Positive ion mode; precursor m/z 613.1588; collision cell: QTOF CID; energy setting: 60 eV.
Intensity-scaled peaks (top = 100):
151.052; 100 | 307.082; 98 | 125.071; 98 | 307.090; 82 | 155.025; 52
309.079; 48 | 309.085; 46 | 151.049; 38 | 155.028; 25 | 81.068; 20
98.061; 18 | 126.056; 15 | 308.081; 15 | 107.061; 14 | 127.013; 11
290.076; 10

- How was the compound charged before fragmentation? [2M+H]+
- What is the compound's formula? C15H15ClN2O3
- Proposed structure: COc1cccc(Cl)c1CC(=O)Nc1c[nH]c(=O)c(C)c1
- Compound: 2-(2-chloro-6-methoxyphenyl)-N-(5-methyl-6-oxo-1,6-dihydropyridin-3-yl)acetamide
